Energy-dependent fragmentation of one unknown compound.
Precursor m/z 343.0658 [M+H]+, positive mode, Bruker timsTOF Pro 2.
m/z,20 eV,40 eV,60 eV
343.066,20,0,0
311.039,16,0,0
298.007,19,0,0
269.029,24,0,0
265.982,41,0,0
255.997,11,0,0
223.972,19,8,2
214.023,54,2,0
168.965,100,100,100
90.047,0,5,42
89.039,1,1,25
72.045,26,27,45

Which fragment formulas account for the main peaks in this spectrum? 311.039 C13H16BrN2O2+; 298.007 C12H13BrNO3+; 269.029 C11H14BrN2O+; 265.982 C11H9BrNO2+; 255.997 C10H11BrNO2+; 223.972 C9H7BrNO+; 214.023 C9H13BrN+; 168.965 C7H6Br+. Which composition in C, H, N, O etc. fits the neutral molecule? C14H19BrN2O3. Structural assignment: c1ccc(Br)cc1CN(CCC(=O)OC)C(=O)N(C)C. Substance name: methyl 3-{[(3-bromophenyl)methyl](dimethylcarbamoyl)amino}propanoate.
